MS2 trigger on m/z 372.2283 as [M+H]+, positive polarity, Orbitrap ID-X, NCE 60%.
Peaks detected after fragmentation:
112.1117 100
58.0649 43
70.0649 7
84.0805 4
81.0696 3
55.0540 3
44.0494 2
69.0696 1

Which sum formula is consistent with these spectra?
C21H29N3O3
Give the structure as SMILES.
COc1cccc2cc(C(=O)N3CCN(CC4CCCCN4C)CC3)oc12
